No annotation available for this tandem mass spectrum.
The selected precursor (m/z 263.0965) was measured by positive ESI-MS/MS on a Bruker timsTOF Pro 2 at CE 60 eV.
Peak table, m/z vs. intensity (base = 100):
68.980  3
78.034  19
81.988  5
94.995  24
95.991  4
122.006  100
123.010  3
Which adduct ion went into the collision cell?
[M+H]+
Deduce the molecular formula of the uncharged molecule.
C12H14N4OS
Compound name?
5-{[(5-tert-butyl-1,3,4-oxadiazol-2-yl)amino]methyl}thiophene-3-carbonitrile
Inferred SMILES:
CC(C)(C)c1nnc(NCc2cc(C#N)cs2)o1
